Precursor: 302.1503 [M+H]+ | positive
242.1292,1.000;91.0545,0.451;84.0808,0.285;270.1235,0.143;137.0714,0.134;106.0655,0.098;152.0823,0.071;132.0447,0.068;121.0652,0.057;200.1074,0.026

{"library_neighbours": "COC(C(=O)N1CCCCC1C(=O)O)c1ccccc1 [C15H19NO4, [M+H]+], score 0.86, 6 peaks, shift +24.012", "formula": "C16H19N3O3", "fragments": "242.1292 C14H16N3O+; 91.0545 C7H7+; 84.0808 C5H10N+", "rdbe": "9", "smiles": "COC(C(=O)N1CCCCC1c1ncon1)c1ccccc1", "instrument": "Bruker timsTOF Pro 2", "collision_energy": "20 eV", "ccs": "163.9"}
